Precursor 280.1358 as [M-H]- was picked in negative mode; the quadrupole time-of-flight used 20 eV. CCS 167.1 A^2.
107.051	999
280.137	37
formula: C15H20FNO3
smiles: Cc1cccc(OCCN2CCC(CF)(C(=O)O)C2)c1
